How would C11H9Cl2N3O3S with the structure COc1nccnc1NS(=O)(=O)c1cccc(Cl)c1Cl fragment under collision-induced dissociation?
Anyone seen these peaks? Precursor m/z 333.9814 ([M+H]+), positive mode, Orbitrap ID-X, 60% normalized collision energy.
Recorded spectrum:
++ (5–30 %): 95.0477 [C4H5N3+]. +++ (> 30 %): 96.0554 [C4H6N3+], 124.0506 [C5H6N3O+], 125.0582 [C5H7N3O+].
